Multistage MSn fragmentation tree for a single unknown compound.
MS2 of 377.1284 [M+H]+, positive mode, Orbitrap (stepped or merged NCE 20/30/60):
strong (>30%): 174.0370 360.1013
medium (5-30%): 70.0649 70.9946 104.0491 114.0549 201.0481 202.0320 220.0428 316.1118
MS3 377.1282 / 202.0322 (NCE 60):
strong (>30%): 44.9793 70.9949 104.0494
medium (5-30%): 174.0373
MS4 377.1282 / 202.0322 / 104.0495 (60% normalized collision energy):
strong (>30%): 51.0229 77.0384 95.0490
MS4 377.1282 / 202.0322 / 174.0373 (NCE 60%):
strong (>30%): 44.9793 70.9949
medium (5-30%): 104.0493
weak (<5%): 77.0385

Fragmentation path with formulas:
C17H21N4O4S+, minus C6H13N3O3 gives C11H8NOS+, minus CO gives C10H8NS+
Q: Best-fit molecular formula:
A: C17H20N4O4S
Q: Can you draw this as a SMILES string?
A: NC(=O)NCCCC(NC(=O)Cc1csc(-c2ccccc2)n1)C(=O)O
